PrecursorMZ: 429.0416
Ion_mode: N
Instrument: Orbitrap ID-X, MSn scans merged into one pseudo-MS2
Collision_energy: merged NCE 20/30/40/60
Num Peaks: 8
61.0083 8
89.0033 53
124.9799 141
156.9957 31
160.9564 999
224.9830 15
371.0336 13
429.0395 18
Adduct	[M-H]-
Formula	C21H16Cl2N2O4
Smiles	O=C(c1ccco1)N1CCc2ccc(NC(=O)COc3ccc(Cl)cc3Cl)cc21
